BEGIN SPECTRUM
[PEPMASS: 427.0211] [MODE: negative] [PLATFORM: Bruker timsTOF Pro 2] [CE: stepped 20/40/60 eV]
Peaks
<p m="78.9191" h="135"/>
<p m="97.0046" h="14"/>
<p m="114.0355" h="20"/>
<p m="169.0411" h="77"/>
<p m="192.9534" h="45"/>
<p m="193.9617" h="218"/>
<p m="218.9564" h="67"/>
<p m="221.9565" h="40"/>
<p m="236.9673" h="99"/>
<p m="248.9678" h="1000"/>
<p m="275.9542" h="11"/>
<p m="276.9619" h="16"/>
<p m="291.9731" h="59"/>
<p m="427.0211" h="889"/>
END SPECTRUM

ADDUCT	[M-H]-
FORMULA	C19H14BrFN4O2
GROUPS	amide; benzene ring; indole; aryl fluoride; aryl bromide
SMILES	O=C(NCc1nc(Cc2ccccc2F)no1)c1cc2cc(Br)ccc2[nH]1
